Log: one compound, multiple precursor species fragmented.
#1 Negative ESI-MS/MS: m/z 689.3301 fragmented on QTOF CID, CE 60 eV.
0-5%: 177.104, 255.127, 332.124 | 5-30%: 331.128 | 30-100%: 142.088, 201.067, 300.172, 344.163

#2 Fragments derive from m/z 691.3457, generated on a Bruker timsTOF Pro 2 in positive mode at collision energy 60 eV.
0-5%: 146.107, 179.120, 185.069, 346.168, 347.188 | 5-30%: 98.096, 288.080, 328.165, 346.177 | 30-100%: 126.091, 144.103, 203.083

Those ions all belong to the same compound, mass 345.1687 from 689.3301 as [2M-H]-; 345.1692 from 691.3457 as [2M+H]+.
FORMULA	C18H23N3O4
FRAGMENTS	from the [2M-H]- precursor, 344.163 C18H22N3O4-, 300.172 C17H22N3O2-, 201.067 C11H9N2O2-, 142.088 C7H12NO2-
NAME	5-methyl-1-[4-(2-oxo-2,3-dihydro-1H-1,3-benzodiazol-5-yl)butanoyl]piperidine-3-carboxylic acid
SMILES	CC1CC(C(=O)O)CN(C(=O)CCCc2ccc3[nH]c(=O)[nH]c3c2)C1
